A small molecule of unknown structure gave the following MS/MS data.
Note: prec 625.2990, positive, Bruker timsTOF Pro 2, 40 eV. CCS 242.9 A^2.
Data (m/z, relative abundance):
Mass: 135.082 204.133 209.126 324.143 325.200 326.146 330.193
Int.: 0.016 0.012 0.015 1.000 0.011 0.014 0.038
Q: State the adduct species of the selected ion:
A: [2M+Na]+
Q: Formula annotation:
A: C15H19N5O2
Q: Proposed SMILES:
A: CCn1cnnc1C1CCN(C(=O)c2cccnc2O)CC1
